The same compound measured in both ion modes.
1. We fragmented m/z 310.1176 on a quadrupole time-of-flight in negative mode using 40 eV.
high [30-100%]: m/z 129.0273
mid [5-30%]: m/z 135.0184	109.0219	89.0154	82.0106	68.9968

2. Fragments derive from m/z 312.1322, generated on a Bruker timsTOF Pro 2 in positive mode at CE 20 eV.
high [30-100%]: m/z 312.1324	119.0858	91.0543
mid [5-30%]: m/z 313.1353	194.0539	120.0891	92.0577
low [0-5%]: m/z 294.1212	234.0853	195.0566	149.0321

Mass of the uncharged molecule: 311.1249 from 310.1176 as [M-H]-; 311.1249 from 312.1322 as [M+H]+.
Q: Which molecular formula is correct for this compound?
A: C15H16F3N3O
Q: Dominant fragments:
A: from the [M-H]- precursor, 135.0184 C4H2F3N2-, 129.0273 C5H3F2N2-, 68.9968 CF3-
Q: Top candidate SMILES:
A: c1cccc(C(C)CNC(=O)Cn2ccc(C(F)(F)F)n2)c1
Q: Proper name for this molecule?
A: N-(2-phenylpropyl)-2-[3-(trifluoromethyl)-1H-pyrazol-1-yl]acetamide
